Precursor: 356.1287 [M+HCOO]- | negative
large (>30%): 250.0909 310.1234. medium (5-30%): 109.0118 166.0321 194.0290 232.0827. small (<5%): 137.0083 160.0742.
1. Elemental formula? C14H21N3O3S
2. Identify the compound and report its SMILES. CCC1CN(C(=O)CC(NC(N)=O)c2cccs2)CC1O
3. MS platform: Bruker timsTOF Pro 2
4. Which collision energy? 20/40/60 eV combined
5. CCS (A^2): 181.4
